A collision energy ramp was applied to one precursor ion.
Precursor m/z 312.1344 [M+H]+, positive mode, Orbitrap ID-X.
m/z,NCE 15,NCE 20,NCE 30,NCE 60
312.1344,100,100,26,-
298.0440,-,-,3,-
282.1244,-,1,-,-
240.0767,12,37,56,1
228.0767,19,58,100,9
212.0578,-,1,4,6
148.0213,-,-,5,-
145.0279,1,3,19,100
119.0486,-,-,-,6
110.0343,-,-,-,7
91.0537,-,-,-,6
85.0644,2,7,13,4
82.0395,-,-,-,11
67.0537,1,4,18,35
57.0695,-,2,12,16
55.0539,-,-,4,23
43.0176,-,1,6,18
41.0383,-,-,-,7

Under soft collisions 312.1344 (C17H18N3O3+) leads; under hard collisions 145.0279 (C9H5O2+) leads.
1. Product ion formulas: 240.0767 C13H10N3O2+; 228.0767 C12H10N3O2+; 145.0279 C9H5O2+; 85.0644 C5H9O+; 82.0395 C3H4N3+; 67.0537 C5H7+; 57.0695 C4H9+; 55.0539 C4H7+
2. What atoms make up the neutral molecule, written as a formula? C17H17N3O3
3. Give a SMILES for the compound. O=C(Nc1cnn(C2CCOCC2)c1)c1cc2ccccc2o1
